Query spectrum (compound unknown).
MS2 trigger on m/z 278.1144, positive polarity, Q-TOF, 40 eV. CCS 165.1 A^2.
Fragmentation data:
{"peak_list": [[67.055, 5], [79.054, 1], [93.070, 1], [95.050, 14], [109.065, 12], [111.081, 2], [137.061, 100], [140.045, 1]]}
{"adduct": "[M+H]+", "neutral_mass": "277.1063", "formula": "C13H15N3O4", "rdbe": "8", "groups": "carboxylic acid, amide, furan, pyrazole", "name": "2-[4-(2,4,5-trimethylfuran-3-amido)-1H-pyrazol-1-yl]acetic acid", "smiles": "Cc1oc(C)c(C(=O)Nc2cnn(CC(=O)O)c2)c1C"}
